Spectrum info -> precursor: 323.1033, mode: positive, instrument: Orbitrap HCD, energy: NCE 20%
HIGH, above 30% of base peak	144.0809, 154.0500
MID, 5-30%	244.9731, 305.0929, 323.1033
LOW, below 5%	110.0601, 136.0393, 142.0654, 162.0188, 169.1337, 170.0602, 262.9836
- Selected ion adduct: [M+H]+
- Neutral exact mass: 322.0954
- Assign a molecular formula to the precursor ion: C18H15N2O4+
- Which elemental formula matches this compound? C18H14N2O4
- Double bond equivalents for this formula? 13
- What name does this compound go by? FzM1.8
- Elucidated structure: O=C(Nc1cc(O)cc(C(=O)O)c1)Nc1ccc2ccccc2c1
